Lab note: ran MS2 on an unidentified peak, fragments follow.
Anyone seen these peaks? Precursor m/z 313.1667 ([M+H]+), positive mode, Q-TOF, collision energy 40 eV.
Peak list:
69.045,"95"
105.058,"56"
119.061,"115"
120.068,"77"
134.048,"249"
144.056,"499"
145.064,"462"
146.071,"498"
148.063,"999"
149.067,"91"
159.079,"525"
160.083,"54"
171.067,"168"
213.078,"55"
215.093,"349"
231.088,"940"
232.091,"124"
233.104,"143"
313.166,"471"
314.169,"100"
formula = C17H20N4O2
groups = amide; pyridine; morpholine; imidazole
smiles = c1c(-n2ccnc2)ccnc1C(=O)N1CCOCC1(C)C1CC1
